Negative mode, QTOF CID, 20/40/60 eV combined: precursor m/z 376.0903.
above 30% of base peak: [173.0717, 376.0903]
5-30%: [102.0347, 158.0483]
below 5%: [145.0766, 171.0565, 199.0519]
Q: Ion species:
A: [M-H]-
Q: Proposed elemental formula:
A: C18H14F3N3O3
Q: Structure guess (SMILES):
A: Cn1nc(CC(=O)Nc2cccc(OC(F)(F)F)c2)c2ccccc2c1=O
Q: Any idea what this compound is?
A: 2-(3-methyl-4-oxo-3,4-dihydrophthalazin-1-yl)-N-[3-(trifluoromethoxy)phenyl]acetamide
